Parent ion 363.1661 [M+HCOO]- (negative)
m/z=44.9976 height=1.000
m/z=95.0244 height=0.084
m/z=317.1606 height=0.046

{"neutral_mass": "318.1692", "formula": "C16H22N4O3", "fragments": "317.1606 C16H21N4O3-", "smiles": "CN1CC(C(=O)NC2CCC(Oc3ncccn3)CC2)CC1=O", "instrument": "Orbitrap ID-X", "collision_energy": "NCE 15"}
